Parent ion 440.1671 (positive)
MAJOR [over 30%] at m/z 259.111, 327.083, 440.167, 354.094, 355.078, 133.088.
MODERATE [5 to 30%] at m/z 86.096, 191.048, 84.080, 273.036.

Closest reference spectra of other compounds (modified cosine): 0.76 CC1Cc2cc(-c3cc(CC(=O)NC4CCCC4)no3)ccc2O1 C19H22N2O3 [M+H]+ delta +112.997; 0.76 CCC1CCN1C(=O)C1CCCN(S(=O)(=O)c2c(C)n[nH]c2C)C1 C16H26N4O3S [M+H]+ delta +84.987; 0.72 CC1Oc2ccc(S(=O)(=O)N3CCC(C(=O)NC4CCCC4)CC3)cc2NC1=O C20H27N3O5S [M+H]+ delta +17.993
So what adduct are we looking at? [M+H]+
Candidate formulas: C20H29N3O4S2 (-0.3 ppm), C17H33ClF3NO2S2 (+1.1 ppm), C19H25N3O9 (+1.7 ppm), C13H27ClN9O4P (-3.2 ppm), C25H26FNO3S (-4.4 ppm); 96 CHNOPSFCl formulas within 5 ppm
Neutral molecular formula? C20H29N3O4S2
Write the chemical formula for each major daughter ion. 354.094 C15H20N3O3S2+; 327.083 C14H19N2O3S2+; 259.111 C11H19N2O3S+
Can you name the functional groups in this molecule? amide; sulfonamide; piperidine; pyrrolidine; thiophene
Q: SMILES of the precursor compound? O=C(NC1CCCC1)C1CCN(S(=O)(=O)c2cc(C(=O)N3CCCC3)cs2)CC1
What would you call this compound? N-CYCLOPENTYL-1-{[4-(PYRROLIDINE-1-CARBONYL)THIOPHEN-2-YL]SULFONYL}PIPERIDINE-4-CARBOXAMIDE
Which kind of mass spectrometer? Orbitrap ID-X
Which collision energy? NCE 30
